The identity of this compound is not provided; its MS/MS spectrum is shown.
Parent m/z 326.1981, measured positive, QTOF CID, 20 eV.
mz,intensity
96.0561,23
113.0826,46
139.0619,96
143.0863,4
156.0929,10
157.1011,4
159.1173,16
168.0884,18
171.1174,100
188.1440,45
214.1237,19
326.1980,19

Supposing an [M+H]+ ion, M works out to 326.1981 - 1.0073 = 325.1908 Da.
Mass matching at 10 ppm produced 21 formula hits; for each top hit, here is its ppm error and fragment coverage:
C18H23N5O +1.7 ppm, 96%
C15H24FN5O2 -1.8 ppm, 92%
C15H27N5OS -8.6 ppm, 91%
Top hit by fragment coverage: C18H23N5O [+1.7 ppm, RDBE 10]
Subformula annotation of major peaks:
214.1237 C14H16NO+, loss of C4H8N4
188.1440 C13H18N+, loss of C5H6N4O
171.1174 C13H15+, loss of C5H9N5O
168.0884 C6H10N5O+, loss of C12H14
139.0619 C5H7N4O+, loss of C13H17N
113.0826 C4H9N4+, loss of C14H15NO
96.0561 C4H6N3+, loss of C14H18N2O
Correct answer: Cc1cc(C)cc(C2=CCN(C(=O)NCc3ncn(C)n3)CC2)c1 with formula C18H23N5O
